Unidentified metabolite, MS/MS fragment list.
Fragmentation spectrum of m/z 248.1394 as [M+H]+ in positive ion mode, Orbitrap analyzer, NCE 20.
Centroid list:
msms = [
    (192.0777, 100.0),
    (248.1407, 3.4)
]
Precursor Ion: C13H18N3O2+
Formula: C13H17N3O2
Name: 1-tert-butyl-3,6-dimethyl-1H-pyrazolo[3,4-b]pyridine-4-carboxylic acid
Smiles: Cc1cc(C(=O)O)c2c(C)nn(C(C)(C)C)c2n1
